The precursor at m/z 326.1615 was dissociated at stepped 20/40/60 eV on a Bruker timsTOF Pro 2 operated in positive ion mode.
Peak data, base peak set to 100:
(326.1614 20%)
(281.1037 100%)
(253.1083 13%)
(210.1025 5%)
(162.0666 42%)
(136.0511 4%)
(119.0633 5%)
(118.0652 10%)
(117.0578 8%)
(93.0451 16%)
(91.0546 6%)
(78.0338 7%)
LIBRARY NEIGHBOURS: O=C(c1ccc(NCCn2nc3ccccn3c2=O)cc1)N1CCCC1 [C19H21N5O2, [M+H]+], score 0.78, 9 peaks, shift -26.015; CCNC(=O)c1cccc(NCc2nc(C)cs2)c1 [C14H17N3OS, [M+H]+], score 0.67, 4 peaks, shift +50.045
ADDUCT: [M+H]+
NEUTRAL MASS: 325.1539
FORMULA: C17H19N5O2
FRAGMENTS: 281.1037 C15H13N4O2+; 253.1083 C14H13N4O+; 162.0666 C8H8N3O+; 136.0511 C6H6N3O+; 118.0652 C8H8N+; 117.0578 C8H7N+; 91.0546 C7H7+
GROUPS: amide; aniline nitrogen; benzene ring; pyridine
SMILES: CN(C)C(=O)c1cccc(NCCn2nc3ccccn3c2=O)c1
